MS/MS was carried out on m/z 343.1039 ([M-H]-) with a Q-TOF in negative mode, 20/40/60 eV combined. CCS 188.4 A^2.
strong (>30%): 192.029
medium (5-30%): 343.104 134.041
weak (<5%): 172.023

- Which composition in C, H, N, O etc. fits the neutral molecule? C17H17FN4OS
- Connectivity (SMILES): Cn1nccc1CCNC(=O)c1cnc(Cc2ccccc2F)s1
